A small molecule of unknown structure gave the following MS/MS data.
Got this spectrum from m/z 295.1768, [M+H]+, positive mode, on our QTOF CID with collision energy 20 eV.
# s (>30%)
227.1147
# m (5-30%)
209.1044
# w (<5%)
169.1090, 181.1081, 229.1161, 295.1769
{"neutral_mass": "294.1692", "fragments": "227.1147 C9H15N4O3+; 209.1044 C9H13N4O2+", "formula": "C14H22N4O3", "smiles": "O=C(COC1CCCC1)N1CCCC(c2nc(=O)[nH][nH]2)C1"}
